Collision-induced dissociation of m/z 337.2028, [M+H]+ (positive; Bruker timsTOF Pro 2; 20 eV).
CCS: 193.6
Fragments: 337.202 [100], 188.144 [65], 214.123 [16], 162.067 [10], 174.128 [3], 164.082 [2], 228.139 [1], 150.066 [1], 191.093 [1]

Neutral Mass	336.1950
Fragments	188.144 C13H18N+; 174.128 C12H16N+; 162.067 C8H8N3O+
Formula	C20H24N4O
Groups	tertiary amine, benzene ring, pyrazole
Smiles	n1cc(-c2cc(CN3CCc4c(cccc4C(C)C)C3)on2)cn1C
